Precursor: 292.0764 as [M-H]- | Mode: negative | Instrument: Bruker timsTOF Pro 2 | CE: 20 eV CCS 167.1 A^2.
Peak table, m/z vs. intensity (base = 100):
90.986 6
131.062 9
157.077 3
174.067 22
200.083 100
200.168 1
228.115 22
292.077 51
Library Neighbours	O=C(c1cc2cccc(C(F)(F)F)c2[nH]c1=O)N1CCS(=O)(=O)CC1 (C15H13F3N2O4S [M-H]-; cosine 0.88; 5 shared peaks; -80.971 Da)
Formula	C13H15N3O3S
Precursor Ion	C13H14N3O3S-
Smiles	c1c(C)ccc2[nH]nc(C(=O)N3CCS(=O)(=O)CC3)c12
